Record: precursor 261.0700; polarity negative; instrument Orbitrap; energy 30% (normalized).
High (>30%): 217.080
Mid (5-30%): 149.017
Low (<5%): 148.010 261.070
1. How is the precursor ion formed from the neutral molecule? [M-H]-
2. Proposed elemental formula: C13H14N2O2S
3. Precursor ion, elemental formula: C13H13N2O2S-
4. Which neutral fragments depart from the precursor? CO2 (carbon dioxide) to 217.080
5. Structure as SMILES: O=C(O)C1CCCN(c2nc3ccccc3s2)C1
